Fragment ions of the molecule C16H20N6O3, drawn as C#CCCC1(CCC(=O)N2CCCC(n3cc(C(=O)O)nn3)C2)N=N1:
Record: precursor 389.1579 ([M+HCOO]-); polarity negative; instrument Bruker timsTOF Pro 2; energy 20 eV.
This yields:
{"mass_to_charge": [131.0616,158.0696,316.1460,345.1673,346.0335], "intensity": [10.0,17.1,15.1,100.0,4.4]}
